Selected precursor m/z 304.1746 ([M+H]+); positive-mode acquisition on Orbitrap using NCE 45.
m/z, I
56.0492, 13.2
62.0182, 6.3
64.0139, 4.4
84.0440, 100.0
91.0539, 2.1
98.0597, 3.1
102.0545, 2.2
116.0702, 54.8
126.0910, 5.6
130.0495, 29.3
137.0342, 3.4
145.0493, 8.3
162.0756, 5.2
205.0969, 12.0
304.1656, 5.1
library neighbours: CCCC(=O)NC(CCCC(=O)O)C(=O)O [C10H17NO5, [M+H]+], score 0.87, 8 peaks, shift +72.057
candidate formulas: C13H20F3N5 (+0.8 ppm), C14H25NO6 (-2.8 ppm), C10H22ClN9 (-4.4 ppm); 5 CHNOPSFCl formulas within 5 ppm
formula: C14H25NO6
fragments: 145.0493 C6H9O4+, 130.0495 C5H8NO3+, 116.0702 C5H10NO2+, 84.0440 C4H6NO+, 56.0492 C3H6N+
smiles: CC(C)(C)OC(=O)C(CCC(=O)OC)NC(=O)OC(C)C
